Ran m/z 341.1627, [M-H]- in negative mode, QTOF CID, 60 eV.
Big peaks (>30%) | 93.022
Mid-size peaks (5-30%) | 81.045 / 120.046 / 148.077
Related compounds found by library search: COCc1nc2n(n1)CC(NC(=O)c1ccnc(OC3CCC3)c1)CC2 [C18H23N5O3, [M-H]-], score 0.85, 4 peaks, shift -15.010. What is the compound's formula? C18H22N4O3. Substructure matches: amide, pyridine, imidazole. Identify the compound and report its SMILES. n1(C)ccnc1C1OCCC1NC(=O)c1ccnc(OC2CCC2)c1.
